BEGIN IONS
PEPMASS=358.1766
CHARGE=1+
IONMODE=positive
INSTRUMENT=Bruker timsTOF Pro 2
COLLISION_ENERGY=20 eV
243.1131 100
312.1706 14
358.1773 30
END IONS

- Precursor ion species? [M+H]+
- State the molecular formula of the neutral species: C19H23N3O4
- Looking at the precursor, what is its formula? C19H24N3O4+
- Which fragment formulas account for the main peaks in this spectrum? 312.1706 C18H22N3O2+, 243.1131 C14H15N2O2+
- Structural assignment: CC(C)(C)Cc1nc(-c2cccc(C(=O)N3CCCC3C(=O)O)c2)no1
- Compound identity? (2R)-1-{3-[5-(2,2-dimethylpropyl)-1,2,4-oxadiazol-3-yl]benzoyl}pyrrolidine-2-carboxylic acid
